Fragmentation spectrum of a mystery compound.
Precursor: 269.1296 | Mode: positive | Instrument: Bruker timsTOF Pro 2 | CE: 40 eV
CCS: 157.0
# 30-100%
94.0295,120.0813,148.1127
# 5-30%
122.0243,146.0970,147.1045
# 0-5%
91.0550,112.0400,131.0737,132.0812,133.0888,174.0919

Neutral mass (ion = [M+H]+): 269.1296 - 1.0073 = 268.1223 Da.
Only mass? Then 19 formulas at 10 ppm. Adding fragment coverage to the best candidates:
C13H17FN2O3 0.0 ppm, 100%
C7H18FN6O2P +3.9 ppm, 96%
C16H16N2O2 +4.3 ppm, 100%
C13H20N2O2S -8.3 ppm, 100%
Rather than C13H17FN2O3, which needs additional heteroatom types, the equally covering C16H16N2O2 is selected (+4.3 ppm, RDBE 10).
Going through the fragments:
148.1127 C10H14N+, loss of C6H3NO2
147.1045 C10H13N+, loss of C6H4NO2
146.0970 C10H12N+, loss of C6H5NO2
122.0243 C6H4NO2+, loss of C10H13N
120.0813 C8H10N+, loss of C8H7NO2
94.0295 C5H4NO+, loss of C11H13NO
Matched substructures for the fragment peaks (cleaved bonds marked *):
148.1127 *N1CCCc2ccc(C)cc21
147.1045 *N1CCCc2ccc(C)cc21
146.0970 *N1CCCc2ccc(C)cc21
122.0243 *C(=O)c1ncccc1O
Answer: C16H16N2O2, Cc1ccc2c(c1)N(C(=O)c1ncccc1O)CCC2
